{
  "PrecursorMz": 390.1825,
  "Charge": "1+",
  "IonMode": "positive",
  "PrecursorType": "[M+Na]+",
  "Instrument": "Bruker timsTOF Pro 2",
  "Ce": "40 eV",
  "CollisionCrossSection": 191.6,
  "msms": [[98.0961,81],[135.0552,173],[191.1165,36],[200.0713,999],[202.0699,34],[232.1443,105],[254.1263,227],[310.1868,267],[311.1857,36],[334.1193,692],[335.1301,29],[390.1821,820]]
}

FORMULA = C18H29N3O3S
SMILES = CN(C(=O)c1cc(C2CC2)n(C(C)(C)C)n1)C1CCCC1S(C)(=O)=O
